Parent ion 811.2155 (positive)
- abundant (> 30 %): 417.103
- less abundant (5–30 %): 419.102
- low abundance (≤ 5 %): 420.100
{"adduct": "[2M+Na]+", "neutral_mass": "394.1133", "formula": "C17H22N4O3S2", "instrument": "Bruker timsTOF Pro 2", "collision_energy": "40 eV", "ccs": "258.0"}
